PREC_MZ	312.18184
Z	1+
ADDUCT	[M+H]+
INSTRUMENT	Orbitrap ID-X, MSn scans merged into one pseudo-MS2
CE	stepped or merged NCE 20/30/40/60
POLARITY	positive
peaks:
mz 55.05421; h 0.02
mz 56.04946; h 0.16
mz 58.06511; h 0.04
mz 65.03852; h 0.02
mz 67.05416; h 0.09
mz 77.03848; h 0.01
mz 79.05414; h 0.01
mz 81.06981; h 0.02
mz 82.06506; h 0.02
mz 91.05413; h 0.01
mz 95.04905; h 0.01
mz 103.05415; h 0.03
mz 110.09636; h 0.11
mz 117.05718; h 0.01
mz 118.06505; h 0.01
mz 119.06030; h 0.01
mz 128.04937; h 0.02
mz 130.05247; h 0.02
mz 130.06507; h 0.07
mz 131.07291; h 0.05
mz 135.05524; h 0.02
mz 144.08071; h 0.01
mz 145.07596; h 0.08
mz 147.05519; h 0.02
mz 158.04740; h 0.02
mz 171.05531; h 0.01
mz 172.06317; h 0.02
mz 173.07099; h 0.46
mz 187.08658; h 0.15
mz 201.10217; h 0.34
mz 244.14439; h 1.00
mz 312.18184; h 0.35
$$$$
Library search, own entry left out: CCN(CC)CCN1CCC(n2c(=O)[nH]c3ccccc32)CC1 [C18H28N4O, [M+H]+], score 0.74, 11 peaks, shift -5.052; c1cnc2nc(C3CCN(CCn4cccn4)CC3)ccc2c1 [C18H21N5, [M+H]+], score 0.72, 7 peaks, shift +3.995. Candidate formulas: C17H21N5O (-0.2 ppm), C14H22FN5O2 (-3.8 ppm), C12H21F4N5 (+4.0 ppm), C16H25NO5 (+4.1 ppm); 10 CHNOPSFCl formulas within 5 ppm. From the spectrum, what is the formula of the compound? C17H21N5O. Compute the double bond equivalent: 10. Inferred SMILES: O=c1[nH]c2ccccc2n1C1CCN(CCn2cccn2)CC1.
